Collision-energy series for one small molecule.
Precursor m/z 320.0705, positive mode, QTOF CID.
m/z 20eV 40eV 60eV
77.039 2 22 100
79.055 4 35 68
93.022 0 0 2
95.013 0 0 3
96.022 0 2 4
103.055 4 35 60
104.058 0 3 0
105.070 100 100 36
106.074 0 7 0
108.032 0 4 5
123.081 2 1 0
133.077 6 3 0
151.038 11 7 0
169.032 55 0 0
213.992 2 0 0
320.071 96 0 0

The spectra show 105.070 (C8H9+) as the strongest signal at low energy, with 77.039 (C6H5+) taking its place at high energy.
Which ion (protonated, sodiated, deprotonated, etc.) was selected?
[M+H]+
Formula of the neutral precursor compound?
C14H13N3O4S
What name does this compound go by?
3-ethyl-N-[5-(furan-2-yl)-1,3,4-oxadiazol-2-yl]benzene-1-sulfonamide
Structure, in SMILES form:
CCc1cccc(S(=O)(=O)Nc2nnc(-c3ccco3)o2)c1
